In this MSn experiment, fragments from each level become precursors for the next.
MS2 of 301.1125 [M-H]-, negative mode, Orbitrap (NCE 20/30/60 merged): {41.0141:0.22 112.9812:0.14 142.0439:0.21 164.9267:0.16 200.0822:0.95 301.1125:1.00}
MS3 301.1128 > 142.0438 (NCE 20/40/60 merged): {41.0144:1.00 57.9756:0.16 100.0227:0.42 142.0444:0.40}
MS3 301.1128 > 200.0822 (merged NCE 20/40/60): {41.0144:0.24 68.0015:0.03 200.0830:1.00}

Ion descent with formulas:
C15H17N4OS- -(C10H9NO)-> C5H8N3S-
Formula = C15H18N4OS
Smiles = CCCc1nsc(NC2CCc3ccccc3NC2=O)n1
